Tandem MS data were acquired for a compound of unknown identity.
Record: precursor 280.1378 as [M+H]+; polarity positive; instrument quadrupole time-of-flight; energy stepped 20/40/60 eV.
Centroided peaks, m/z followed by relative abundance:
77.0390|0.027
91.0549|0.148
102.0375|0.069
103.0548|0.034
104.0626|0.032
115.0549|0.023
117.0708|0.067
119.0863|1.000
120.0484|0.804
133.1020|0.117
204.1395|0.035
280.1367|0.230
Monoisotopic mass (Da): 279.1293. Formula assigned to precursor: C15H22NO2S+. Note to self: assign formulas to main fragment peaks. 120.0484 C4H10NOS+, 119.0863 C9H11+, 91.0549 C7H7+. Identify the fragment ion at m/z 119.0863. C9H11+. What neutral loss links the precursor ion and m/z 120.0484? C11H12O. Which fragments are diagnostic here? 91.0549 = benzyl/tropylium, 77.0390 = phenyl. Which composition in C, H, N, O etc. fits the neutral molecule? C15H21NO2S. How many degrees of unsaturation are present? 6. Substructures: amide; benzene ring. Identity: 4-[3-(2,4-dimethylphenyl)propanoyl]-1lambda4-thiomorpholin-1-one. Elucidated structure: Cc1ccc(CCC(=O)N2CCS(=O)CC2)c(C)c1.
